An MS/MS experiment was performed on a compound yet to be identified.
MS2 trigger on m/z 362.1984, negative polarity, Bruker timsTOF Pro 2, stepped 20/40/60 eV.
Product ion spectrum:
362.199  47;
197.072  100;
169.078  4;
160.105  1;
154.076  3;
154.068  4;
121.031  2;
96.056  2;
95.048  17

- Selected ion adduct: [M-H]-
- Monoisotopic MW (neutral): 363.2059
- Identify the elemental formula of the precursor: C21H24N5O-
- Assign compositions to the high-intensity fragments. 197.072 C12H9N2O-; 169.078 C11H9N2-; 154.068 C11H8N-
- The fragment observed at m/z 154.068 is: C11H8N-
- Loss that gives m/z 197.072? C9H15N3
- Best-fit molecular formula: C21H25N5O
- Unsaturation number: 12
- Groups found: nitrile, urea, benzene ring, pyrazole
- Any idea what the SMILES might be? Cc1cc(NC(=O)N2CCc3c(CC#N)cccc3C2)nn1C(C)C1CC1
